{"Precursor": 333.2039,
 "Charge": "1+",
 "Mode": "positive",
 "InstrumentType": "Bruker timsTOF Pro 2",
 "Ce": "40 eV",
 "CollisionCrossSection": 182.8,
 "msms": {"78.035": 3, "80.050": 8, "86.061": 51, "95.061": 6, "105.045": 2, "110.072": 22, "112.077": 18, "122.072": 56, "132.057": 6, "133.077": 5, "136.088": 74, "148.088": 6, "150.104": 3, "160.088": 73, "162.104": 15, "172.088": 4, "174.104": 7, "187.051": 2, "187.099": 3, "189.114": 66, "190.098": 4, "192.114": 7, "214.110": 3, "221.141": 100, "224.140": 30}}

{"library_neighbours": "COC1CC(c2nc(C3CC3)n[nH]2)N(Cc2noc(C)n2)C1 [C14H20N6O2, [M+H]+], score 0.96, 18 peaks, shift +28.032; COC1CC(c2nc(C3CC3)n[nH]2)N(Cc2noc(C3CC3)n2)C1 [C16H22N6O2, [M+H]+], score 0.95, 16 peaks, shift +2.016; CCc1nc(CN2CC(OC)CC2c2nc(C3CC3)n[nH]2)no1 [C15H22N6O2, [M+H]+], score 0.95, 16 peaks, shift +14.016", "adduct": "[M+H]+", "formula": "C16H24N6O2", "fragments": "224.140 C11H18N3O2+; 221.141 C11H17N4O+; 189.114 C10H13N4+; 160.088 C9H10N3+; 136.088 C7H10N3+; 122.072 C6H8N3+; 110.072 C5H8N3+; 86.061 C4H8NO+", "groups": "methoxy; tertiary amine; pyrrolidine", "smiles": "COC1CC(c2nc(C3CC3)n[nH]2)N(Cc2noc(C(C)C)n2)C1"}
